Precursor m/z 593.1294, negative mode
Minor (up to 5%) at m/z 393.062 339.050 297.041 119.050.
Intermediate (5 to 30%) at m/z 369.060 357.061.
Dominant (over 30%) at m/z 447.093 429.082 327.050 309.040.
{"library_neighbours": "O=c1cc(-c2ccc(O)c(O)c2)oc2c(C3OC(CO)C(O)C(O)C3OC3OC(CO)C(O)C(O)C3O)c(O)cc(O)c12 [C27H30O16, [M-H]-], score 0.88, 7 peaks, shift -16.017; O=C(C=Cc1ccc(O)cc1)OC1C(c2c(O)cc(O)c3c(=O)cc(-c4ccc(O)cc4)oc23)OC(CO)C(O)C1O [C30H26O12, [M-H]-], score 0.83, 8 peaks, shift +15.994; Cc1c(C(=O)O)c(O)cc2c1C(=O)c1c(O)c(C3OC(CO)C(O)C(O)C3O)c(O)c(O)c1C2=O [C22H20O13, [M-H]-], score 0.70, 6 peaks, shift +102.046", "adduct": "[M-H]-", "formula": "C30H26O13", "precursor_ion": "C30H25O13-", "fragments": "447.093 C21H19O11-; 429.082 C21H17O10-; 357.061 C18H13O8-; 327.050 C17H11O7-; 309.040 C17H9O6-", "np_class": "Shikimates and Phenylpropanoids; Flavonoids; Flavones", "name": "Orientin-2''-O-p-trans-coumarate", "smiles": "O=C(C=Cc1ccc(O)cc1)OC1C(c2c(O)cc(O)c3c(=O)cc(-c4ccc(O)c(O)c4)oc23)OC(CO)C(O)C1O", "reported_from": "Trigonella foenum-graecum", "instrument": "Orbitrap ID-X", "collision_energy": "NCE 30"}
